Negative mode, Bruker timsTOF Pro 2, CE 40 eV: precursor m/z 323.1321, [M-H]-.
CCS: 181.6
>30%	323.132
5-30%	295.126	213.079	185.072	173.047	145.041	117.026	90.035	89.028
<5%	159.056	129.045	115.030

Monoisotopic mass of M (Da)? 324.1386
Propose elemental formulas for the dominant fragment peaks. 213.079 C11H9N4O-; 173.047 C8H5N4O-; 90.035 C6H4N-
m/z 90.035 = C6H4N-
What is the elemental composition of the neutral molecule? C18H17FN4O
Which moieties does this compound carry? amide, benzene ring, pyrrolidine, aryl fluoride
Enter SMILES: O=C(c1ccc2[nH]nnc2c1)N1CCC(Cc2ccc(F)cc2)C1
